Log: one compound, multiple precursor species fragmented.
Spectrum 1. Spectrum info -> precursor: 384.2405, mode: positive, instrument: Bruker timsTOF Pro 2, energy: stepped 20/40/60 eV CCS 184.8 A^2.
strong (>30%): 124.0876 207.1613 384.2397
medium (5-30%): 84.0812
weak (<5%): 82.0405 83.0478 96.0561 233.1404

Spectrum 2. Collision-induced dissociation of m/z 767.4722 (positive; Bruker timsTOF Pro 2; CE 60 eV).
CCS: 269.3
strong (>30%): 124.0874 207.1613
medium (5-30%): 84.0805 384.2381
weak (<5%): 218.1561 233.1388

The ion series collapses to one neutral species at 383.2332 from 384.2405 as [M+H]+, 383.2325 from 767.4722 as [2M+H]+.
Formula	C21H29N5O2
Fragments	from the [2M+H]+ precursor, 384.2381 C21H30N5O2+; 233.1388 C12H17N4O+; 207.1613 C11H19N4+; 124.0874 C6H10N3+; 84.0805 C5H10N+
Smiles	CCOc1cccc(CNC(=O)N2CCCCC2c2nnc3n2CCCC3)c1
